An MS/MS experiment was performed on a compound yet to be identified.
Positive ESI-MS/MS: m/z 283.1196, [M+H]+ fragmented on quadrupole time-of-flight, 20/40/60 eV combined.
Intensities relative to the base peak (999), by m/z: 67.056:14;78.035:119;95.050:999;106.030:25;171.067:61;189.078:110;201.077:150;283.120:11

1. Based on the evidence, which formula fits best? C15H14N4O2
2. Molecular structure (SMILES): Cc1ccc(Cn2nccc2NC(=O)c2ccccn2)o1
